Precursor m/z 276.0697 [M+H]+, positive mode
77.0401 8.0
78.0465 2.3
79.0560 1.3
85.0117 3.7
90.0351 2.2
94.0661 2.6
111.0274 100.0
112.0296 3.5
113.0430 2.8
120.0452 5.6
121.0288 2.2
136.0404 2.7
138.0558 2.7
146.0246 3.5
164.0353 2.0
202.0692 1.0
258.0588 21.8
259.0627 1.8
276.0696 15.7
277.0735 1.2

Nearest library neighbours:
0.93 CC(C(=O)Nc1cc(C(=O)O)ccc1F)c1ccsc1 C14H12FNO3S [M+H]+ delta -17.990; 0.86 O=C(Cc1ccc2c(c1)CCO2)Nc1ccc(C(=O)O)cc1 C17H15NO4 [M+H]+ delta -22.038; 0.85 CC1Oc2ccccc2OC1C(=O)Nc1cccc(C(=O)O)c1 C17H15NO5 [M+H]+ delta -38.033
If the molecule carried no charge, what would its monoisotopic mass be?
275.0616
Molecular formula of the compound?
C14H13NO3S
Parent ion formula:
C14H14NO3S+
Class-specific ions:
77.0401 = phenyl
Annotated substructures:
carboxylic acid, amide, benzene ring, thiophene
In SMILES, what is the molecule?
CC(C(=O)Nc1cccc(C(=O)O)c1)c1ccsc1
Instrument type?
Bruker timsTOF Pro 2
Energy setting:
20/40/60 eV combined
Collision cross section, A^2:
165.2
